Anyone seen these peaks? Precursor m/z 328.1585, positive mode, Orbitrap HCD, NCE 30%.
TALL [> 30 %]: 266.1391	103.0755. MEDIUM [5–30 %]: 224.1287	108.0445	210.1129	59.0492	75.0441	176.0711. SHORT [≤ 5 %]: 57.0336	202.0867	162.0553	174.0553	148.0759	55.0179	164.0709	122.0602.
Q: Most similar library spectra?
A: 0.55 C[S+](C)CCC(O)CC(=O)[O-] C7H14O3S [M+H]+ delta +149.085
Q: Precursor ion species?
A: [M]+
Q: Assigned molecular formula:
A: C16H26NO4S+
Q: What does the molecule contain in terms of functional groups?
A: amide; alcohol; benzene ring
Q: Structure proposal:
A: CCOCC(O)COc1ccc(NC(=O)CC[S+](C)C)cc1
Q: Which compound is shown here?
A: Suplatast
